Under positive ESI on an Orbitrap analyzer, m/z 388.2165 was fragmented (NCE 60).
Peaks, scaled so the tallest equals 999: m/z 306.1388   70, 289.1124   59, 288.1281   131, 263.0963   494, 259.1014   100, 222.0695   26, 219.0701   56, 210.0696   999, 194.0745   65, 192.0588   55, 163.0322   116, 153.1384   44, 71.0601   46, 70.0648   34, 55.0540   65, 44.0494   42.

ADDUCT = [M+H]+
NEUTRAL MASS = 387.2093
PRECURSOR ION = C20H30N5OS+
FORMULA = C20H29N5OS
RDBE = 9
SMILES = C(=O)(c1nc(N(C)C)c2c(C)scc2n1)N1CCN(C2CCCCC2)CC1
NAME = 2-(4-CYCLOHEXYLPIPERAZINE-1-CARBONYL)-N,N,5-TRIMETHYLTHIENO[3,4-D]PYRIMIDIN-4-AMINE
